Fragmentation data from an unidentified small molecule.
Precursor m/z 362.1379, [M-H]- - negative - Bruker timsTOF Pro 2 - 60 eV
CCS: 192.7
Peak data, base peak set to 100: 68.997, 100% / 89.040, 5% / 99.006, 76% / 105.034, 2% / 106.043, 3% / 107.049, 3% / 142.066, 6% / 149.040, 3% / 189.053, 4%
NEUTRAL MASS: 363.1446
FRAGMENTS: 142.066 C10H8N-, 99.006 C2H2F3O-, 68.997 CF3-
FORMULA: C20H20F3NO2
SMILES: O=C(NC(c1ccccc1)C1CC1)c1ccc(COCC(F)(F)F)cc1
